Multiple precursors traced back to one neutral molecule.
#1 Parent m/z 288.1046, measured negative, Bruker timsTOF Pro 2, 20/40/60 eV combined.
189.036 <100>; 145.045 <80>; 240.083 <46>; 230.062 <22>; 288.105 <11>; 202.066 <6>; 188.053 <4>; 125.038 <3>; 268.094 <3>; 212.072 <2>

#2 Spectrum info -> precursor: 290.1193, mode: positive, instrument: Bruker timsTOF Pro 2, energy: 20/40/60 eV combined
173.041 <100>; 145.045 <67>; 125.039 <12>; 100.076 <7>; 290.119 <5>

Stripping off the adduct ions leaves 289.1119 from 288.1046 as [M-H]-, 289.1120 from 290.1193 as [M+H]+.
Suggest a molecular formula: C16H16FNO3. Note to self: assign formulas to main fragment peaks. from the [M+H]+ precursor, 173.041 C11H6FO+, 145.045 C10H6F+, 125.039 C10H5+, 100.076 C5H10NO+. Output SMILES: O=C(c1ccc(F)c2ccccc12)N1CC(O)CC1CO. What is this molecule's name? (3S,5S)-1-(4-fluoronaphthalene-1-carbonyl)-5-(hydroxymethyl)pyrrolidin-3-ol.
